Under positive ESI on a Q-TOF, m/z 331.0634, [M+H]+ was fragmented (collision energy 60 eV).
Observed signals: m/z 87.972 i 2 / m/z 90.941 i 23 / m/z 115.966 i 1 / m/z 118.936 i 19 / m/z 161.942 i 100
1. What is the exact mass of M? 330.0553
2. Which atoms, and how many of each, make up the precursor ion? C12H16ClN4O3S+
3. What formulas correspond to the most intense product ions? 161.942 C4HClNO2S+; 118.936 C3ClOS+
4. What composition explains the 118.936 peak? C3ClOS+
5. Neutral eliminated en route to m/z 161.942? C8H15N3O
6. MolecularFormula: C12H15ClN4O3S
7. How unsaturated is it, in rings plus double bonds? 7
8. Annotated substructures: amide; phenol; urea; pyrrolidine; aryl chloride
9. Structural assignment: O=C(NC1CC1)NC1CCN(C(=O)c2snc(O)c2Cl)C1
